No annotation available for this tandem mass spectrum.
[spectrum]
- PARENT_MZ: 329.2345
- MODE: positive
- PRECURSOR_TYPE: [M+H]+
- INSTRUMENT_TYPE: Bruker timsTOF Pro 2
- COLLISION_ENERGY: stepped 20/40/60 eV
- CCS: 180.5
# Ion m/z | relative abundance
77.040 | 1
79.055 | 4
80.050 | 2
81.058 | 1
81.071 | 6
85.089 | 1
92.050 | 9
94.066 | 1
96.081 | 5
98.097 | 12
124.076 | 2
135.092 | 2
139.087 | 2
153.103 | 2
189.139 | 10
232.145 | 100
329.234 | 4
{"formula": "C19H28N4O", "name": "1-methyl-N-({1-[(pyridin-4-yl)methyl]piperidin-4-yl}methyl)-2-azabicyclo[2.1.1]hexane-2-carboxamide", "smiles": "CC12CC(CN1C(=O)NCC1CCN(Cc3ccncc3)CC1)C2"}
